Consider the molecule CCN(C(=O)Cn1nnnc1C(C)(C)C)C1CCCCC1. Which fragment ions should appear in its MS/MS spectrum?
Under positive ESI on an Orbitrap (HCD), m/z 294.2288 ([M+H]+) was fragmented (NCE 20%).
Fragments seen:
tall (30-100%): m/z 126.1276	168.1383	294.2289
medium (5-30%): m/z 83.0854	86.0599	88.0756	183.1492	266.2226
